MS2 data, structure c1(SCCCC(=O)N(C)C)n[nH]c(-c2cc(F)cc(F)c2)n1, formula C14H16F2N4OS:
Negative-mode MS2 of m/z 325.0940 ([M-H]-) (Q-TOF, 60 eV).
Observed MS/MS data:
strong (>30%): 180.037 [C8H4F2N3-] 212.009 [C8H4F2N3S-]
medium (5-30%): 118.010 138.016 152.032 162.989 182.996
weak (<5%): 72.987
